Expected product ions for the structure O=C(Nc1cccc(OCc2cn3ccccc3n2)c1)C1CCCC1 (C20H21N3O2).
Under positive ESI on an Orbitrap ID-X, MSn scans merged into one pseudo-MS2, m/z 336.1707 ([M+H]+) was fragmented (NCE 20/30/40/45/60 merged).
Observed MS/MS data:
- tall [> 30 %]: 96.0443,105.0446,131.0602,336.1706
- medium [5–30 %]: 51.0229,78.0337,132.0680,158.0712,240.1131
- short [≤ 5 %]: 148.0518,170.0713,318.1600
